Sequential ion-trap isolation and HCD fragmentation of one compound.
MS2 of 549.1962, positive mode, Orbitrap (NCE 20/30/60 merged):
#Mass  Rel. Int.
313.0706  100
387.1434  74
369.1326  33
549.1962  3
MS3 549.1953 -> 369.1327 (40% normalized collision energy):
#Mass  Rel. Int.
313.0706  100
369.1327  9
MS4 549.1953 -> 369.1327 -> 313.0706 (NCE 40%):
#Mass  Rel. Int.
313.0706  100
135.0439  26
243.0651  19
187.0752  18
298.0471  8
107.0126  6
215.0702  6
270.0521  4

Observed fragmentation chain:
C27H33O12+ -(C6H12O6)-> C21H21O6+ -(C4H8)-> C17H13O6+
adduct: [M+H]+
formula: C27H32O12
smiles: COc1ccc(-c2oc3c(CCC(C)(C)O)c(OC4OC(CO)C(O)C(O)C4O)cc(O)c3c(=O)c2O)cc1
name: Maohuoside A
